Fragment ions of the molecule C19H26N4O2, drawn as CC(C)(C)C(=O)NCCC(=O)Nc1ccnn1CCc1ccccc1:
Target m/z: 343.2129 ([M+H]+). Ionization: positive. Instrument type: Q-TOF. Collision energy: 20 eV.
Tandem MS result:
Minor	105.070 [C8H9+] 114.092 [C6H12NO+] 259.156 [C14H19N4O+]
Moderate	156.103 [C8H14NO2+] 242.129 [C14H16N3O+]
Major	188.119 [C11H14N3+] 343.214 [C19H27N4O2+]
Ion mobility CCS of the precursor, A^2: 184.8
